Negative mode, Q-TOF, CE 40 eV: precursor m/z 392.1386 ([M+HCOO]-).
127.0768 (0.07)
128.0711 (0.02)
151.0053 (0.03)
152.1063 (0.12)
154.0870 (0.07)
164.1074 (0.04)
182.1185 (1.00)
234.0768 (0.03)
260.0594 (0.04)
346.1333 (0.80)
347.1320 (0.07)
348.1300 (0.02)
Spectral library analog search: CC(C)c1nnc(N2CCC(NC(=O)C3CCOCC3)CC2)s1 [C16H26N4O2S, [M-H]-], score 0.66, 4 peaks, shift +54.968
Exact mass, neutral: 347.1401
Candidate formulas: C18H22ClN3O2 (+1.0 ppm), C10H27Cl2N7S (-6.3 ppm), C21H18FN3O (-8.6 ppm); 62 CHNOPSFCl formulas within 10 ppm
Elemental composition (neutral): C18H22ClN3O2
Assigned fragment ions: 346.1333 C18H21ClN3O2-, 182.1185 C10H16NO2-, 152.1063 C9H14NO-
Tentative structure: N#Cc1ccc(N2CCC(NC(=O)C3CCOCC3)CC2)cc1Cl
